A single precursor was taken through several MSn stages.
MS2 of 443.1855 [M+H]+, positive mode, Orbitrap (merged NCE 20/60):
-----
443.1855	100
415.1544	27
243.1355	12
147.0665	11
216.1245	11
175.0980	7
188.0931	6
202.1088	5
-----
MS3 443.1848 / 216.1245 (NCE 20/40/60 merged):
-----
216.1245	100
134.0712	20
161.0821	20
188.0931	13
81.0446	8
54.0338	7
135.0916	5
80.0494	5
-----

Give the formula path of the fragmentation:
C21H27N6O3S+, minus C10H13NO3S gives C11H14N5+
1. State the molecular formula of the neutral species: C21H26N6O3S
2. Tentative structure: COc1ccccc1S(=O)(=O)N1CCCN(c2ccc3nnc(C4CCC4)n3n2)CC1
